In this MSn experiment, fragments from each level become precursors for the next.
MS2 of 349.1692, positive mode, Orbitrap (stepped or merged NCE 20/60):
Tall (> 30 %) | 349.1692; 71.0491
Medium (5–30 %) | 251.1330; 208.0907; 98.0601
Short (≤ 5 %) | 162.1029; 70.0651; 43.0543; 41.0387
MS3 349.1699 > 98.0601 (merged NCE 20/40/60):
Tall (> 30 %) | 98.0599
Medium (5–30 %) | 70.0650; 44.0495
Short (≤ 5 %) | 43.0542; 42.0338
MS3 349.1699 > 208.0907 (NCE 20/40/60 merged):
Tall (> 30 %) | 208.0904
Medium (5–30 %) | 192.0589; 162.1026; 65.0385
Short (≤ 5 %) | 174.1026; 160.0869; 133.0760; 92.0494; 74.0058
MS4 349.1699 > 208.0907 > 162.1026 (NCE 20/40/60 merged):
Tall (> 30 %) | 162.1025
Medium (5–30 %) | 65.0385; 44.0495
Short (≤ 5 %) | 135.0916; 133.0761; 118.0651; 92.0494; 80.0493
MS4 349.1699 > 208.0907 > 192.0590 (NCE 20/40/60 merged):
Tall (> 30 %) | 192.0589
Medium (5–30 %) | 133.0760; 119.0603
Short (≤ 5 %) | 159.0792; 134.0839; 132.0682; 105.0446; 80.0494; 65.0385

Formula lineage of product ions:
C17H25N4O2S+ -(C12H17N3OS)-> C5H8NO+
C17H25N4O2S+ -(C7H11NO2)-> C10H14N3S+ -(CH2S)-> C9H12N3+
C17H25N4O2S+ -(C7H11NO2)-> C10H14N3S+ -(CH4)-> C9H10N3S+
Name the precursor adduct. [M+H]+
Molecular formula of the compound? C17H24N4O2S
Give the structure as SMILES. CSc1nc(C2CC2)cc(N2CCN(C(=O)C3CCCO3)CC2)n1
Exam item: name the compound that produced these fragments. 4-cyclopropyl-2-(methylsulfanyl)-6-[4-(oxolane-2-carbonyl)piperazin-1-yl]pyrimidine
